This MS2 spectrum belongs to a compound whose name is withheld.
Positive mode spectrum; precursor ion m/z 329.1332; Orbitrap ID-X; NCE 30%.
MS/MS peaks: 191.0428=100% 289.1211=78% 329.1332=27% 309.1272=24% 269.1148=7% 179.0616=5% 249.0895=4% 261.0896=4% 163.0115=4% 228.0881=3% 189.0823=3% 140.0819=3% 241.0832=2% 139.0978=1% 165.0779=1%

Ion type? [M+H]+
Assign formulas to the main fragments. 309.1272 C13H15F2N6O+; 289.1211 C13H14FN6O+; 191.0428 C7H6F3N2O+
Fragment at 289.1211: C13H14FN6O+
Losses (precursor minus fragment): FH (hydrogen fluoride) to 309.1272
Composition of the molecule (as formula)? C13H15F3N6O
Unsaturation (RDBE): 8
Does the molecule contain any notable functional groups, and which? amide, pyrazole, trifluoromethyl
Structure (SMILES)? CCn1cc(C(=O)Nc2nnc(C)n2C2CC2)c(C(F)(F)F)n1
